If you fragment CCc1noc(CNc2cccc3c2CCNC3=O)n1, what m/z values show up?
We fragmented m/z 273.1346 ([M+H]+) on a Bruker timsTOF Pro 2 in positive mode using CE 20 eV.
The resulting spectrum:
99.0558 (4, C4H7N2O+), 132.0814 (5, C9H10N+), 160.0639 (16, C9H8N2O+), 175.0878 (100, C10H11N2O+), 273.1351 (21, C14H17N4O2+)
CCS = 167.7
